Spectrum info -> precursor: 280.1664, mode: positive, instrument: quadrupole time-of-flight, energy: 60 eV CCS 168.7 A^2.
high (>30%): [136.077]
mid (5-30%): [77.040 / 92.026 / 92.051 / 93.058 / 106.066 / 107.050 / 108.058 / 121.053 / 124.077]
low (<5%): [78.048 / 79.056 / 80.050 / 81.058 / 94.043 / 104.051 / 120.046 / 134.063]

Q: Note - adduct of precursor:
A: [M+H]+
Q: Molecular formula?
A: C14H21N3O3
Q: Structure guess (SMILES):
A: COc1cccc(NC(=O)CN(CC(N)=O)C(C)C)c1
